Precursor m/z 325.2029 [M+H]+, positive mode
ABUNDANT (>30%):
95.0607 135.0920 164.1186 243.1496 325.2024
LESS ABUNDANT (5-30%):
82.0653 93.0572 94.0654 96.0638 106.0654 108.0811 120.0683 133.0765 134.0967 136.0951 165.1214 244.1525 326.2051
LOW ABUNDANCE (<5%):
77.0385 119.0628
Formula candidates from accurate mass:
C16H25FN4O2 (-1.6 ppm), C19H24N4O (+1.9 ppm), C18H28O5 (+6.0 ppm), C12H21FN10 (+6.6 ppm); 24 CHNOPSFCl formulas within 10 ppm
Molecular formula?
C19H24N4O
Which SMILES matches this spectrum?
CC1Cc2ccccc2N1C(=O)CN1CCCC1c1cnn(C)c1
Instrument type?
Bruker timsTOF Pro 2
Collision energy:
stepped 20/40/60 eV
CCS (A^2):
178.8
